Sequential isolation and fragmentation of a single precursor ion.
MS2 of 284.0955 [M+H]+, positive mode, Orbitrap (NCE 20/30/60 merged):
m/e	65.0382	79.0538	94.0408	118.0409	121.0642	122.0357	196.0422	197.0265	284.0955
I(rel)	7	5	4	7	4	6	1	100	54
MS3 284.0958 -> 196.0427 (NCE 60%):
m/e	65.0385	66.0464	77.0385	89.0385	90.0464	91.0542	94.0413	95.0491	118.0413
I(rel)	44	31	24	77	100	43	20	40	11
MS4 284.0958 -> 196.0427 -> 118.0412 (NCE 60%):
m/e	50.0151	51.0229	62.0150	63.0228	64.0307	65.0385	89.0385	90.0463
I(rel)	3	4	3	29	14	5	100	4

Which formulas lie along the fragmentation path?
C13H18NO4S+ -(C4H8O2)-> C9H10NO2S+ -(CH4NOS)-> C8H6O+
{"formula": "C13H17NO4S", "smiles": "Cc1ccc(C(=O)NC2CCOC2)cc1S(C)(=O)=O"}
